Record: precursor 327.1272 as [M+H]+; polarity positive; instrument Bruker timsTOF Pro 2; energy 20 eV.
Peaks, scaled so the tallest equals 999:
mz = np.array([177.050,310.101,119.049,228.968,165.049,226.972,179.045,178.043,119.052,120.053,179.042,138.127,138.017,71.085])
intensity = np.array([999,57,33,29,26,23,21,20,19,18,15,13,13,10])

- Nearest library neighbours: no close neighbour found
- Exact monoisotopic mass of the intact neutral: 326.1201
- Formula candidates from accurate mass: C17H18N4OS (-0.6 ppm), C14H24F2O2S2 (+4.1 ppm), C12H13F3N8 (-4.9 ppm), C10H23N4O4PS (+6.6 ppm); 51 CHNOPSFCl formulas within 10 ppm
- Formula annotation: C17H18N4OS
- What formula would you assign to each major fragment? 310.101 C17H16N3OS+; 177.050 C9H9N2S+; 119.049 C8H7O+
- Propose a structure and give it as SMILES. Cn1cc(CNCc2cccc(C(N)=O)c2)c(-c2cccs2)n1
